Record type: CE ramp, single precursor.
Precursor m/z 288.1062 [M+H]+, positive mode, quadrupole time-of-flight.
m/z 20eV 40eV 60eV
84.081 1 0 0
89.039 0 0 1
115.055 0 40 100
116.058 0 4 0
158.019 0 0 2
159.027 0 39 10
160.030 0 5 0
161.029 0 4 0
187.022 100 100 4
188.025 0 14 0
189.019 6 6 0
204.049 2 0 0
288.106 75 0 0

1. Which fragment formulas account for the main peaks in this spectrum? 187.022 C11H7OS+, 159.027 C10H7S+
2. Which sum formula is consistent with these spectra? C16H17NO2S
3. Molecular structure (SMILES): CC1OCCC1NC(=O)c1cscc1-c1ccccc1
4. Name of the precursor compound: N-[(2R,3R)-2-methyloxolan-3-yl]-4-phenylthiophene-3-carboxamide
